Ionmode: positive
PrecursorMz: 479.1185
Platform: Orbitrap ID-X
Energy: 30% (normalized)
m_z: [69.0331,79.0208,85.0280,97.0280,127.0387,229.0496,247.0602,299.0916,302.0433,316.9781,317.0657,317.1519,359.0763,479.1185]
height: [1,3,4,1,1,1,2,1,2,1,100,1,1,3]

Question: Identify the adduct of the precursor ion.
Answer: [M+H]+
Question: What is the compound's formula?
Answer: C22H22O12
Question: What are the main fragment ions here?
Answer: 317.0657 C16H13O7+, 85.0280 C4H5O2+
Question: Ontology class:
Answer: Flavonoids / Flavonoid glycosides
Question: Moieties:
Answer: phenol, alcohol, methoxy, glycoside, benzene ring
Question: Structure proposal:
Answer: COc1c(-c2ccc(O)c(OC3OC(CO)C(O)C(O)C3O)c2)oc2cc(O)cc(O)c2c1=O
